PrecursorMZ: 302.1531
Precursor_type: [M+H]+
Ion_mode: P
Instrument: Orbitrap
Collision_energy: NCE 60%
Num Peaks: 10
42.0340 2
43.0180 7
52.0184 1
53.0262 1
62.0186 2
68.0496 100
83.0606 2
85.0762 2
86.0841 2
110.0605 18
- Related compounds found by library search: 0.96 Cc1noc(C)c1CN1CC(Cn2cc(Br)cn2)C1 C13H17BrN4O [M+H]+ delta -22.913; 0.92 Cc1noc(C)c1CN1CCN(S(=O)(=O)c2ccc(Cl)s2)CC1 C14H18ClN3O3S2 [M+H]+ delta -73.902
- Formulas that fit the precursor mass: C13H23N3O3S (-0.6 ppm), C12H25ClFNO4 (+0.7 ppm), C16H19F4N (+1.5 ppm), C14H16FN7 (+2.3 ppm); 14 CHNOPSFCl formulas within 5 ppm
- What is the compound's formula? C13H23N3O3S
- Structure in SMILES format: CCCS(=O)(=O)N1CCN(Cc2c(C)noc2C)CC1
